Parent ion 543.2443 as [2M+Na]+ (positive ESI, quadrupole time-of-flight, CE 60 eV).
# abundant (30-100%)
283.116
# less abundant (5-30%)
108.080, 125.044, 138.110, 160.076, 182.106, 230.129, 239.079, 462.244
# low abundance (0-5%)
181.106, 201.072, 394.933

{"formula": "C13H16N4O2", "fragments": "283.116 C13H16N4NaO2+", "rdbe": "8", "smiles": "COc1ccc(-n2cc(CN(C)C(C)=O)nn2)cc1"}
